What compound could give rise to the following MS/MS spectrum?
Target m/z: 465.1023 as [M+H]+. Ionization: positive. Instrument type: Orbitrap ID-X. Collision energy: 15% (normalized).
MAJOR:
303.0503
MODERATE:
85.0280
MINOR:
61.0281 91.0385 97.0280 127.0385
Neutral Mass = 464.0955
Neutral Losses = C6H10O5 (an anhydrohexose) to 303.0503
Formula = C21H20O12
Np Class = Shikimates and Phenylpropanoids > Flavonoids > Flavonols
Groups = phenol, alcohol, glycoside, benzene ring
Smiles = O=c1c(OC2OC(CO)C(O)C(O)C2O)c(-c2ccc(O)c(O)c2)oc2cc(O)cc(O)c12
